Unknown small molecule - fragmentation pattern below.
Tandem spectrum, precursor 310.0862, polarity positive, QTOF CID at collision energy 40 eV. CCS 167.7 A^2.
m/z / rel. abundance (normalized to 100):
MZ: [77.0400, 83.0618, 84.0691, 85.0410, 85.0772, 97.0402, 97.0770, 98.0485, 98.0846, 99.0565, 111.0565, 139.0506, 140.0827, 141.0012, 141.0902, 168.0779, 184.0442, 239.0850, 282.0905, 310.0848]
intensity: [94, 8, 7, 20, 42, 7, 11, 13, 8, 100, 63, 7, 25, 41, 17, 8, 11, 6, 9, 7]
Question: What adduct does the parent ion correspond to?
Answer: [M+H]+
Question: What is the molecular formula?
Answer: C13H15N3O4S
Question: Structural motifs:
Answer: lactam, sulfonamide, benzene ring, piperazine
Question: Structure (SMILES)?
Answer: O=C1NCC2CN(S(=O)(=O)c3ccccc3)CCN2C1=O
